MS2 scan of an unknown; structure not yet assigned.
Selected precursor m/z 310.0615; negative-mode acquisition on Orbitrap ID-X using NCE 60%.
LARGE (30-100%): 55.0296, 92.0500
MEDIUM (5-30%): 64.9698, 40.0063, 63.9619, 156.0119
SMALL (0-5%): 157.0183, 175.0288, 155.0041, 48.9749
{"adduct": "[M-H]-", "formula": "C11H13N5O4S", "smiles": "Cc1ncc(S(=O)(=O)NCc2nncn2C)cc1C(=O)O"}
